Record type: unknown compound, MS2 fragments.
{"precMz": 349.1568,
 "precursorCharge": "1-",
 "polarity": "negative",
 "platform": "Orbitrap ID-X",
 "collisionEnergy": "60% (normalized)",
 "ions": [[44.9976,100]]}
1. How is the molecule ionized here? [M+HCOO]-
2. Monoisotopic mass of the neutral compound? 304.1587
3. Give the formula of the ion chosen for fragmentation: C18H22FN2O4-
4. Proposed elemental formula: C17H21FN2O2
5. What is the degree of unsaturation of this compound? 8
6. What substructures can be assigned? alcohol, urea, benzene ring, pyrrolidine, aryl fluoride
7. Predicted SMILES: O=C(NC1CC1c1cccc(F)c1)N1C2CCC1C(CO)C2
8. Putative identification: N-[2-(3-fluorophenyl)cyclopropyl]-2-(hydroxymethyl)-7-azabicyclo[2.2.1]heptane-7-carboxamide
